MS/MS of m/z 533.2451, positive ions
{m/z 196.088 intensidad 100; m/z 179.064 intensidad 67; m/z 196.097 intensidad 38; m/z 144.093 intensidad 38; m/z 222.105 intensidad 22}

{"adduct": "[2M+H]+", "neutral_mass": "266.1186", "formula": "C14H19ClN2O", "smiles": "c1(Cl)ccccc1CC1CCCN1C(=O)C(C)N", "instrument": "Bruker timsTOF Pro 2", "collision_energy": "60 eV", "ccs": "219.3"}
